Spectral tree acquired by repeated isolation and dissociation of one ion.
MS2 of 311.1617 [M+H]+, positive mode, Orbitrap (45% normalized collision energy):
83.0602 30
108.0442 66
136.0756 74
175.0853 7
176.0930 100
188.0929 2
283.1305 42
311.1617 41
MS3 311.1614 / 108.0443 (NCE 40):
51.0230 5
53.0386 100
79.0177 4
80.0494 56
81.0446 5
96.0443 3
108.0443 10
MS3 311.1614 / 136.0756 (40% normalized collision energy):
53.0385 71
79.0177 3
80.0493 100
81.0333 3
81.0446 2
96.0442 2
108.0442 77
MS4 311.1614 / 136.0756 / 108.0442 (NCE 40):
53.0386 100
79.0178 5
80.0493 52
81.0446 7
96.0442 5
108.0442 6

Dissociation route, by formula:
C16H19N6O+, minus C10H13N5 gives C6H6NO+
C16H19N6O+, minus C8H9N5 gives C8H10NO+, minus C2H4 gives C6H6NO+
Based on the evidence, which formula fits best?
C16H18N6O
Q: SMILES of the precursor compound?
CCOc1ccc(CNc2cc(-n3ccnc3C)ncn2)cn1
Name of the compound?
N-[(6-ethoxypyridin-3-yl)methyl]-6-(2-methyl-1H-imidazol-1-yl)pyrimidin-4-amine
